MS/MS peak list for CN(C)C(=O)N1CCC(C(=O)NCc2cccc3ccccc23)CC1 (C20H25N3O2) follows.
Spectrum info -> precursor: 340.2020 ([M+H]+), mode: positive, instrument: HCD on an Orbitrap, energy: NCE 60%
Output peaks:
SMALL PEAKS	94.0647, 55.0540, 110.0597
MID-SIZE PEAKS	72.0440, 56.0492, 67.0539
BIG PEAKS	141.0695, 84.0804, 112.0753
